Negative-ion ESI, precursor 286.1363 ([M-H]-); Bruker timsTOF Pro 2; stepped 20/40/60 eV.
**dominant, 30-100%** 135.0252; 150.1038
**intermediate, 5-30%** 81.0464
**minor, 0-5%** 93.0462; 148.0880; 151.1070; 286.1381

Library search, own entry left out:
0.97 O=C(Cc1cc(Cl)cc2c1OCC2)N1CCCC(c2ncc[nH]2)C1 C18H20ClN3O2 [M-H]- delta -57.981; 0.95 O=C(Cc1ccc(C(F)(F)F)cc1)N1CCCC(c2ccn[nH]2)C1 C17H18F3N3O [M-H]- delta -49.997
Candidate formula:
C16H18FN3O
Give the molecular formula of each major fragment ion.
150.1038 C8H12N3-; 148.0880 C8H10N3-; 135.0252 C8H4FO-; 81.0464 C4H5N2-
Structure, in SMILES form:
O=C(Cc1cccc(F)c1)N1CCCC(c2ccn[nH]2)C1
